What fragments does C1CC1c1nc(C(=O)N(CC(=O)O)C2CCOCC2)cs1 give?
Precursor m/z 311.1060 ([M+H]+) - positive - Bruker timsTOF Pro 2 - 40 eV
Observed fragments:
large [>30%] | 152.017 [C7H6NOS+]
medium [5-30%] | 124.022 [C6H6NS+] / 170.028 / 97.012
small [<5%] | 181.043 [C8H9N2OS+]
